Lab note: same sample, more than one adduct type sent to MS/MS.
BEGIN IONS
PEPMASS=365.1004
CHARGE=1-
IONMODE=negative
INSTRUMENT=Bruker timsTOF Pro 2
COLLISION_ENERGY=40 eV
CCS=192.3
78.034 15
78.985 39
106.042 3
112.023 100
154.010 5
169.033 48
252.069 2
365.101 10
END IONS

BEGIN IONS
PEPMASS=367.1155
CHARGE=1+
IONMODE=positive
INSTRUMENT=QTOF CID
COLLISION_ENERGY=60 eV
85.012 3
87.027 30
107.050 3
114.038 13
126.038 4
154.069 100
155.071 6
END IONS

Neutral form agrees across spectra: 366.1077 from 365.1004 as [M-H]-; 366.1082 from 367.1155 as [M+H]+.
formula	C17H22N2O3S2
fragments	from the [M+H]+ precursor, 154.069 C8H12NS+, 114.038 C5H8NS+
smiles	Cc1ccc(S(C)(=O)=O)cc1C(=O)NC(C)(C)c1nc(C)c(C)s1
